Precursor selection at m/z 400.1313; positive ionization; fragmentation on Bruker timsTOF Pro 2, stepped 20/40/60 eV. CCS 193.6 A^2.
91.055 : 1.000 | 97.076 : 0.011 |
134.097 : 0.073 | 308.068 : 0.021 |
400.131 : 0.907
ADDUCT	[M+H]+
NEUTRAL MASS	399.1228
FORMULA	C18H20F3N3O2S
FRAGMENTS	134.097 C9H12N+, 91.055 C7H7+
DIAGNOSTIC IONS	91.055 = benzyl/tropylium
SMILES	CC1CN(Cc2ccccc2)CCN1S(=O)(=O)c1ccc(C(F)(F)F)nc1
NAME	4-benzyl-2-methyl-1-{[6-(trifluoromethyl)pyridin-3-yl]sulfonyl}piperazine
